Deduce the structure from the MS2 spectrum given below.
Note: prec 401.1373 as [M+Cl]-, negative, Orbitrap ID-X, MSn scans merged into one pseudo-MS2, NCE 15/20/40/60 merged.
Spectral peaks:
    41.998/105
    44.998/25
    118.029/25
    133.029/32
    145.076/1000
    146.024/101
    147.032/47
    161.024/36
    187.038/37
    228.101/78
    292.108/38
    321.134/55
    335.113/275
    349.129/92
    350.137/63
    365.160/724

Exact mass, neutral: 366.1692. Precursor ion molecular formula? C20H22ClN4O3-. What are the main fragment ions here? 365.160 C20H21N4O3-, 350.137 C19H18N4O3-, 349.129 C19H17N4O3-, 335.113 C18H15N4O3-, 321.134 C18H17N4O2-, 41.998 CNO-. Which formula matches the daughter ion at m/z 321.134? C18H17N4O2-. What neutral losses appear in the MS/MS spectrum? ClH (hydrogen chloride) to 365.160. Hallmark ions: 41.998 = cyanate. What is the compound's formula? C20H22N4O3. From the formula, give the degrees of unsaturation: 12. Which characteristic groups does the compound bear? methoxy; aniline nitrogen; benzene ring. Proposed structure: COc1ccc(Cc2n[nH]c(Nc3cc(C)cc(C)c3)nc2=O)cc1OC.
